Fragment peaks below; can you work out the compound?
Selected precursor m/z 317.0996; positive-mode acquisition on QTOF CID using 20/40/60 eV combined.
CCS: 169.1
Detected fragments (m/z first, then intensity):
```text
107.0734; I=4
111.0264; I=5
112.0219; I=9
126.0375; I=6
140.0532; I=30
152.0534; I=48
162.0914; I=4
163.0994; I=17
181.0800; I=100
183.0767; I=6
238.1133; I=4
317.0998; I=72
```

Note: [M+H]+ assumed; M = 317.0996 - 1.0073 = 316.0923 Da.
Q: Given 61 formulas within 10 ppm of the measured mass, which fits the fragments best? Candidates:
C13H18ClFN4S -0.5 ppm, 96%
C11H14F2N6OS +1.7 ppm, 98%
C8H15F3N6O2S -1.9 ppm, 98%
C13H20N2O3S2 +2.5 ppm, 100%
C9H19F2N4O2PS -3.5 ppm, 100%
Tie-break: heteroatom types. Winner C13H20N2O3S2 (+2.5 ppm, RDBE 5); runner-up C9H19F2N4O2PS needs more element kinds.
Breaking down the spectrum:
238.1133 C12H18N2OS+, loss of CH3O2S
181.0800 C9H13N2S+, loss of C4H8O3S
152.0534 C8H10NS+, loss of C5H11NO3S
140.0532 C7H10NS+, loss of C6H11NO3S
126.0375 C6H8NS+, loss of C7H13NO3S
112.0219 C5H6NS+, loss of C8H15NO3S
111.0264 C6H7S+, loss of C7H14N2O3S
107.0734 C7H9N+, loss of C6H12NO3S2
For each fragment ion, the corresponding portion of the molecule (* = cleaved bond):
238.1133 *C(C)C(=O)N(C)C1CCCc2nc(C)sc21
181.0800 *N(C)C1CCCc2nc(C)sc21
152.0534 *C1CCCc2nc(C)sc21
140.0532 *CCCc1nc(C)sc1*
Output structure C1(N(C)C(=O)C(C)S(C)(=O)=O)CCCc2nc(C)sc21, formula C13H20N2O3S2.
